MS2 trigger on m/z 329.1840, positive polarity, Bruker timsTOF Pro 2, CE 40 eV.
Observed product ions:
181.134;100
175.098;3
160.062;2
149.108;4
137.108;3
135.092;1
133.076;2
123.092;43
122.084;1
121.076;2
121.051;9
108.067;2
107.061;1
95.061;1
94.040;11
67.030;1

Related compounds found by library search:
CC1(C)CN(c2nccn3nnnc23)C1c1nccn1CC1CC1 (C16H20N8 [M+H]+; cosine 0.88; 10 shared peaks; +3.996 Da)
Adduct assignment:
[M+H]+
What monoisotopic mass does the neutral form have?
328.1760
Which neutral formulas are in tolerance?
C12H29FN4OS2 (+0.1 ppm), C15H20N8O (+2.2 ppm), C11H28N4O5S (-4.0 ppm); 34 CHNOPSFCl formulas within 10 ppm
Formula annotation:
C15H20N8O
Peak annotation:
181.134 C10H17N2O+, 149.108 C9H13N2+, 123.092 C7H11N2+
Groups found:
methoxy; imidazole
Please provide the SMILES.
COCCn1ccnc1C1N(c2nccn3nnnc23)CC1(C)C
